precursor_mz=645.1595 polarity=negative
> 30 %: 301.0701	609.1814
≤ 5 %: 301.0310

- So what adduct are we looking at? [M+Cl]-
- Possible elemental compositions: C28H34O15 (+0.5 ppm), C18H38Cl2FN10O4PS (+0.7 ppm), C29H33ClF2N2O8 (+1.2 ppm), C24H39ClF3O10P (-3.4 ppm), C20H36Cl2F3N8O4P (-4.1 ppm); 448 CHNOPSFCl formulas within 5 ppm
- What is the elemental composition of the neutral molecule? C28H34O15
- Which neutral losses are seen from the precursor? ClH (hydrogen chloride) to 609.1814
- Ring/double-bond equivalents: 12
- What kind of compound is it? Phenylpropanoids and polyketides > Flavonoids > Flavonoid glycosides
- Classify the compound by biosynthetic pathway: Shikimates and Phenylpropanoids; Flavonoids
- Functional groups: ketone, phenol, alcohol, methoxy, glycoside, benzene ring
- Which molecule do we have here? hesperidin
- Proposed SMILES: COc1ccc(C2CC(=O)c3c(O)cc(OC4OC(COC5OC(C)C(O)C(O)C5O)C(O)C(O)C4O)cc3O2)cc1O
- Occurrence, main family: Rutaceae
- Which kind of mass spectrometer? Orbitrap ID-X
- CE: NCE 15
